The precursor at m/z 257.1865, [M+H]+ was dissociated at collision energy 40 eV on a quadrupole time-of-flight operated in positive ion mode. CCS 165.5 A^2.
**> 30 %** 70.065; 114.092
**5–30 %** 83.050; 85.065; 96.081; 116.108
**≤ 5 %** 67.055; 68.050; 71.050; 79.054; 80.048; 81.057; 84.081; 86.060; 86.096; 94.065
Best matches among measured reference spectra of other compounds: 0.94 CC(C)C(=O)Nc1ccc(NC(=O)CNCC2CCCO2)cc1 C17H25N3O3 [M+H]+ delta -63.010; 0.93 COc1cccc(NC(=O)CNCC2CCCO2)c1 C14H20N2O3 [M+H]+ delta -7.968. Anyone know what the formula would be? C13H24N2O3. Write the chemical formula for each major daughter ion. 116.108 C6H14NO+, 114.092 C6H12NO+, 96.081 C6H10N+, 85.065 C5H9O+, 70.065 C4H8N+. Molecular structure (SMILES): CC1COCC(C)N1C(=O)CNCC1CCCO1. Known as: 1-(3,5-dimethylmorpholin-4-yl)-2-{[(oxolan-2-yl)methyl]amino}ethan-1-one.
